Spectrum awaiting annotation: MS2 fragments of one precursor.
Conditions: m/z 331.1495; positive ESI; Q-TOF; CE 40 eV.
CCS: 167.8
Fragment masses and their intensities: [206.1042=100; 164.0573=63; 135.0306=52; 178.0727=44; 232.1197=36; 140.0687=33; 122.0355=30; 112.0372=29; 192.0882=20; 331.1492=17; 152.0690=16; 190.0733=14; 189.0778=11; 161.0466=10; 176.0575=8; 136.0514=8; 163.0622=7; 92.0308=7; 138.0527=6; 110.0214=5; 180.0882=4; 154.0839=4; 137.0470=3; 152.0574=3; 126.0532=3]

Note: [M+H]+ assumed; M = 331.1495 - 1.0073 = 330.1422 Da.
Taking C13H17F3N6O from the 57 candidates at 10 ppm (+1.9 ppm error, RDBE 7).
Explained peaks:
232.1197 C11H14N5O+, loss of C2H4F3N
206.1042 C9H12N5O+, loss of C4H6F3N
178.0727 C7H8N5O+, loss of C6H10F3N
164.0573 C6H6N5O+, loss of C7H12F3N
135.0306 C5H3N4O+, loss of C8H15F3N2
Substructures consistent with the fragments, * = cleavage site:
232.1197 *CCN(CC(C)C*)c1nc(=O)c2cn[nH]c2[nH]1
135.0306 *c1nc(=O)c2cn[nH]c2[nH]1
ID: CC1CN(CC(F)(F)F)CCN(c2nc(=O)c3cn[nH]c3[nH]2)C1  FORMULA: C13H17F3N6O
